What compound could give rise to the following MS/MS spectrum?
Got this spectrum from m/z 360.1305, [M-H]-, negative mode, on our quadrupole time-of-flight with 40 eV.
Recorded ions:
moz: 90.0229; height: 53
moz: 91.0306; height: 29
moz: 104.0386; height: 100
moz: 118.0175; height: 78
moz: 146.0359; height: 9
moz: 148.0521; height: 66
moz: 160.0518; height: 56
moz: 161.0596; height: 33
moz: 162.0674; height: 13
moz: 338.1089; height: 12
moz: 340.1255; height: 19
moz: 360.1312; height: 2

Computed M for [M-H]-: 360.1305 + 1.0073 = 361.1378
Of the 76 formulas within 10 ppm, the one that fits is C17H20FN5OS (+1.4 ppm, RDBE 10).
Fragment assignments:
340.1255 C17H18N5OS-, loss of hydrogen fluoride (FH)
161.0596 C8H7N3O-, loss of C9H12FN2S
160.0518 C8H6N3O-, loss of C9H13FN2S
148.0521 C7H6N3O-, loss of C10H13FN2S
91.0306 C5H3N2-, loss of C12H16FN3OS
Substructure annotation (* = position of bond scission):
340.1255 *C1CC(CN(C)C(=O)c2cc(C#N)c[nH]2)N(Cc2csc(C)n2)C1
161.0596 *CN(C)C(=O)c1cc(C#N)c[nH]1
160.0518 *CN(C)C(=O)c1cc(C#N)c[nH]1
148.0521 *N(C)C(=O)c1cc(C#N)c[nH]1
Hence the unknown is Cc1nc(CN2CC(F)CC2CN(C)C(=O)c2cc(C#N)c[nH]2)cs1, corresponding to C17H20FN5OS.
